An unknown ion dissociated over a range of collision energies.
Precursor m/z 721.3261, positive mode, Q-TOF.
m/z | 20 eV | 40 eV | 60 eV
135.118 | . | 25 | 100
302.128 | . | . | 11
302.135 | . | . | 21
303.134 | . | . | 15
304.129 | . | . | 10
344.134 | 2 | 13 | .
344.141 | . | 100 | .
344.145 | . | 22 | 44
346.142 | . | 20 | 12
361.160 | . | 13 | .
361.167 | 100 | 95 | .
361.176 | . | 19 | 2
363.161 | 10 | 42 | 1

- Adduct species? [2M+H]+
- Key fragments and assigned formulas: 344.141 C20H23ClNO2+, 135.118 C10H15+
- Give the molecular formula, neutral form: C20H25ClN2O2
- Proposed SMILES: NC(=O)CC(NC(=O)C12CC3CC(CC(C3)C1)C2)c1cccc(Cl)c1
